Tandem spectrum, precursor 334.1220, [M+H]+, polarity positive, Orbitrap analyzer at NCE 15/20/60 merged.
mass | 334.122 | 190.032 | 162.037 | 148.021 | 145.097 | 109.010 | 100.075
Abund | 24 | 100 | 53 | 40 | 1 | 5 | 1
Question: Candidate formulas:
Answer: C16H19N3O3S (0.0 ppm), C13H23ClF3NOS (+1.9 ppm), C19H15F4N (+2.0 ppm), C10H20N7O2PS (+3.1 ppm), C11H19F4N3O2S (+3.9 ppm); 35 CHNOPSFCl formulas within 5 ppm
Question: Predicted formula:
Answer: C16H19N3O3S
Question: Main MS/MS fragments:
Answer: 190.032 C10H8NOS+, 162.037 C9H8NS+, 148.021 C8H6NS+
Question: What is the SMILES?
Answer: NC(=O)C1(O)CCN(C(=O)CCc2nc3ccccc3s2)CC1
Question: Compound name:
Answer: 1-[3-(1,3-benzothiazol-2-yl)propanoyl]-4-hydroxypiperidine-4-carboxamide
